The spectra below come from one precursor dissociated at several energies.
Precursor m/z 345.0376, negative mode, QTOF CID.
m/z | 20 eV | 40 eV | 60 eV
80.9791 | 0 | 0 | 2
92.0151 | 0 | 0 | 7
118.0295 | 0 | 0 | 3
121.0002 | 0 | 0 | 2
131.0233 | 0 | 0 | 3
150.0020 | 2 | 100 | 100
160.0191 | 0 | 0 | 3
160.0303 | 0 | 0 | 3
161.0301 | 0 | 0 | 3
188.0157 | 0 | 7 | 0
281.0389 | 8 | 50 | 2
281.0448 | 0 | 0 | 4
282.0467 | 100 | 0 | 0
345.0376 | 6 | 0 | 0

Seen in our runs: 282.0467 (C15H10N2O2S-) tops the low-energy scan, 150.0020 (C7H4NOS-) tops the high-energy scan.
{"adduct": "[M-H]-", "fragments": "282.0467 C15H10N2O2S-; 281.0389 C15H9N2O2S-; 150.0020 C7H4NOS-", "formula": "C16H14N2O3S2", "name": "2-(furan-3-yl)-N-[3-(methanesulfinylmethyl)phenyl]-1,3-thiazole-4-carboxamide", "smiles": "CS(=O)Cc1cccc(NC(=O)c2csc(-c3ccoc3)n2)c1"}
